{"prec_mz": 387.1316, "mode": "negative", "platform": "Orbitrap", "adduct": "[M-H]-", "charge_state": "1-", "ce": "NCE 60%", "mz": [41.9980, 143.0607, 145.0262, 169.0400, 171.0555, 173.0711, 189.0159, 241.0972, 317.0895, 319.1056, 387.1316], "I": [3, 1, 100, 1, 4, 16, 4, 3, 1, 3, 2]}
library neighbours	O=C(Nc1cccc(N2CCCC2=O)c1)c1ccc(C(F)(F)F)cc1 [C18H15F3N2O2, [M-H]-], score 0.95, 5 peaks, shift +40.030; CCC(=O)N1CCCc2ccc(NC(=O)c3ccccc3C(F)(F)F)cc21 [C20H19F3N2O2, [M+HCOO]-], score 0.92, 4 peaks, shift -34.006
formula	C21H19F3N2O2
precursor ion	C21H18F3N2O2-
diagnostic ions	41.9980 = cyanate
groups	amide, benzene ring, trifluoromethyl
smiles	O=C(Nc1ccc2c(c1)N(C(=O)C1CC1)CCC2)c1ccc(C(F)(F)F)cc1
